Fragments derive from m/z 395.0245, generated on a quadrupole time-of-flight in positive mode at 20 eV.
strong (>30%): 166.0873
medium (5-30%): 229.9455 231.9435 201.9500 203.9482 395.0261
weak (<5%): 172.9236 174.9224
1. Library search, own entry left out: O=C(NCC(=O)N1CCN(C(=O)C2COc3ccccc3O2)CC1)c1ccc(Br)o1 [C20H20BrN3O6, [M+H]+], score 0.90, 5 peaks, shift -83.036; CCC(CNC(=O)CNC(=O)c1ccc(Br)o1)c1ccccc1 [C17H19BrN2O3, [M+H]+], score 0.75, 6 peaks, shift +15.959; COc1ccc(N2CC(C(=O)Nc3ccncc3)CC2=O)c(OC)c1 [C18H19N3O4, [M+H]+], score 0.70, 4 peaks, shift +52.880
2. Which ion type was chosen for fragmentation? [M+H]+
3. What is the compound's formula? C16H15BrN2O5
4. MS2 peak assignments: 229.9455 C7H5BrNO3+, 201.9500 C6H5BrNO2+, 166.0873 C9H12NO2+
5. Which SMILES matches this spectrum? O=C(CNC(=O)c1ccc(Br)o1)NCC1COc2ccccc2O1
6. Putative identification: 2-[(5-bromofuran-2-yl)formamido]-N-[(2,3-dihydro-1,4-benzodioxin-2-yl)methyl]acetamide
